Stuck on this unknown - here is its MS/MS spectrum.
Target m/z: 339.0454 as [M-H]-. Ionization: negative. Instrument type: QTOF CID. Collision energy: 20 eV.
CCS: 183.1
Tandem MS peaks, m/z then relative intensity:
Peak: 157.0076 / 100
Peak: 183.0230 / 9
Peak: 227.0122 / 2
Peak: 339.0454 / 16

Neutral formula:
C14H13FN2O5S
Please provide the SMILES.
O=C(O)C(CNS(=O)(=O)c1cccnc1)Oc1ccc(F)cc1
